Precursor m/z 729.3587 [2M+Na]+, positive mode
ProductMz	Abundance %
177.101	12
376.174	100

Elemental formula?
C19H23N5O2
Product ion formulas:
376.174 C19H23N5NaO2+
Suggested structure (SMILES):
O=C(NC1CC1)C1CCCN1C(=O)NCc1cnn(-c2ccccc2)c1
Which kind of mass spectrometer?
Bruker timsTOF Pro 2
Energy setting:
60 eV
Collision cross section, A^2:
256.0
